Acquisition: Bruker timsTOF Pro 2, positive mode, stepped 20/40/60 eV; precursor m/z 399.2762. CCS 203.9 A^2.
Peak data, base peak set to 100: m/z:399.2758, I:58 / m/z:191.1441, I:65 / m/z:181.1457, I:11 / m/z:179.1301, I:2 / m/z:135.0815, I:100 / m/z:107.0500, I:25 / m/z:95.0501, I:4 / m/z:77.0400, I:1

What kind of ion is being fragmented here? [M+H]+. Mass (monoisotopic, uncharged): 398.2682. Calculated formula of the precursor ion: C23H35N4O2+. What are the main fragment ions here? 191.1441 C13H19O+; 135.0815 C9H11O+; 107.0500 C7H7O+. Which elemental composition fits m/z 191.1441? C13H19O+. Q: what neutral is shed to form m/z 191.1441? C10H16N4O. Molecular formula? C23H34N4O2. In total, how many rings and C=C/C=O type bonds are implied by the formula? 9. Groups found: amide; benzene ring; piperidine. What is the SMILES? CCc1nc(C2CCN(C(=O)C(C)(C)c3ccc(OCC(C)C)cc3)CC2)n[nH]1. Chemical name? 1-[4-(5-ethyl-1H-1,2,4-triazol-3-yl)piperidin-1-yl]-2-methyl-2-[4-(2-methylpropoxy)phenyl]propan-1-one.
